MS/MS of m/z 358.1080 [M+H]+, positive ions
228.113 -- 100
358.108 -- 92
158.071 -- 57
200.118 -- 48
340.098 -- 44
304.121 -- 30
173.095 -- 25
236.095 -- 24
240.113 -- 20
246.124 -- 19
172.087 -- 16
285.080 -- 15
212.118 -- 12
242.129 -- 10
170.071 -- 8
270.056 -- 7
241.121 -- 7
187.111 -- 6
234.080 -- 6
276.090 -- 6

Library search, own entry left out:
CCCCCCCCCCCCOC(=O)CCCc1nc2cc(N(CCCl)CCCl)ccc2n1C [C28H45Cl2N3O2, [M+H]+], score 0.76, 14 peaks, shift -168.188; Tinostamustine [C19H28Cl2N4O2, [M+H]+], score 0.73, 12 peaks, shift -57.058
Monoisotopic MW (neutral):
357.1011
Formula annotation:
C16H21Cl2N3O2
Report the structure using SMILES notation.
C(CCC(=O)O)c1nc2cc(N(CCCl)CCCl)ccc2n1C
So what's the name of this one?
Bendamustine
Which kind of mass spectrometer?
Orbitrap ID-X, MSn scans merged into one pseudo-MS2
CE:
NCE 20/40/45/60 merged
